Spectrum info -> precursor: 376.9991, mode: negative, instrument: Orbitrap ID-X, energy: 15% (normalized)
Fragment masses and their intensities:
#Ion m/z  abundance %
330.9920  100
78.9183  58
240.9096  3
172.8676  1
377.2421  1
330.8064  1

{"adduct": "[M+HCOO]-", "neutral_mass": "332.0008", "precursor_ion": "C12H14BrN2O7-", "fragments": "330.9920 C11H12BrN2O5-, 78.9183 Br-", "diagnostic_ions": "78.9183 = bromide", "formula": "C11H13BrN2O5", "rdbe": "6", "class": "Nucleosides, nucleotides, and analogues > Pyrimidine nucleosides > Pyrimidine 2-deoxyribonucleosides", "name": "Brivudine", "smiles": "O=c1[nH]c(=O)n(C2CC(O)C(CO)O2)cc1C=CBr"}
